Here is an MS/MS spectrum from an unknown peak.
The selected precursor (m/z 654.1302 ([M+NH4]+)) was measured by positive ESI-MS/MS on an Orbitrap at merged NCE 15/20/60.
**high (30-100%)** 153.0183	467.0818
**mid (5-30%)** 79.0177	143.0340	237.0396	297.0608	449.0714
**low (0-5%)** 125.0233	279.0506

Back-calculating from [M+NH4]+, 654.1302 - 18.0338 yields a neutral mass of 636.0964 Da.
Against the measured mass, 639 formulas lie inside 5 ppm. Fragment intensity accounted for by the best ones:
C33H16N8O5S -0.1 ppm, 100%
C23H20F4N4O13 +0.1 ppm, 100%
C34H21ClF4O6 +0.2 ppm, 100%
C27H24O18 +0.2 ppm, 100%
Parsimony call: C27H24O18 (+0.2 ppm, RDBE 16) beats C33H16N8O5S, which covers the fragments equally but needs more heteroatom kinds.
Fragment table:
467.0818 C20H19O13+, loss of C7H9NO5
449.0714 C20H17O12+, loss of C7H11NO6
237.0396 C11H9O6+, loss of C16H19NO12
153.0183 C7H5O4+, loss of C20H23NO14
143.0340 C6H7O4+, loss of C21H21NO14
It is 1,2,6-Trigalloylglucose, C27H24O18; SMILES string O=C(OCC1OC(OC(=O)c2cc(O)c(O)c(O)c2)C(OC(=O)c2cc(O)c(O)c(O)c2)C(O)C1O)c1cc(O)c(O)c(O)c1.
NP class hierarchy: Shikimates and Phenylpropanoids > Phenolic acids (C6-C1) > Gallotannins
